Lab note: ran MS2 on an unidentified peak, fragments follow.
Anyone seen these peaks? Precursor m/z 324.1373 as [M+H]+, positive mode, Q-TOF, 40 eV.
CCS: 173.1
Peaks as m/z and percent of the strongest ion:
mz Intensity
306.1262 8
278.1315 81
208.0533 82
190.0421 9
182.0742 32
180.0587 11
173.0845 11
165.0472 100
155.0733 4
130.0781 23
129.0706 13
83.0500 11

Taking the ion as [M+H]+, the neutral mass is 324.1373 - 1.0073 = 323.1300 Da.
Mass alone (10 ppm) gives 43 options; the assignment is C17H22ClNO3, error +3.7 ppm, RDBE 7.
What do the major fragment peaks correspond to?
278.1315 C16H21ClNO+, loss of formic acid (or H2O + CO) (CH2O2)
208.0533 C11H11ClNO+, loss of C6H12O2
182.0742 C10H13ClN+, loss of C7H10O3
165.0472 C10H10Cl+, loss of C7H13NO3
130.0781 C10H10+, loss of C7H13ClNO3
Possible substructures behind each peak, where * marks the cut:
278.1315 *CC(C)(C)CC(=O)N1Cc2c(Cl)cccc2C(C)C1
208.0533 *C(=O)N1Cc2c(Cl)cccc2C(C)C1
182.0742 *N1Cc2c(Cl)cccc2C(C)C1
165.0472 *Cc1c(Cl)cccc1C(C)C*
Output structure CC1CN(C(=O)CC(C)(C)CC(=O)O)Cc2c(Cl)cccc21, formula C17H22ClNO3.
